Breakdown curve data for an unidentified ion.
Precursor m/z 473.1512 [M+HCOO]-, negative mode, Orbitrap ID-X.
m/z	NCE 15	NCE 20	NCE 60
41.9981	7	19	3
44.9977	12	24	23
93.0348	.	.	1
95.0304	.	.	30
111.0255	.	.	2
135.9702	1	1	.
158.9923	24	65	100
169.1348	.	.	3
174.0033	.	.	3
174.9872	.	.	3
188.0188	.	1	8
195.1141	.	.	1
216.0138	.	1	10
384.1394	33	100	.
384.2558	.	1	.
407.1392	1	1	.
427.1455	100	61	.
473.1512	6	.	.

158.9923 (C6H4FO2S-) becomes the base peak at high energy, while 427.1455 (C18H24FN4O5S-) holds that role at low energy.
FRAGMENTS: 427.1455 C18H24FN4O5S-, 384.1394 C17H23FN3O4S-, 216.0138 C8H7FNO3S-, 158.9923 C6H4FO2S-, 95.0304 C6H4F-, 41.9981 CNO-
FORMULA: C18H25FN4O5S
SMILES: NC(=O)N1CCCC(CNC(=O)C2CC(O)CN2S(=O)(=O)c2ccc(F)cc2)C1
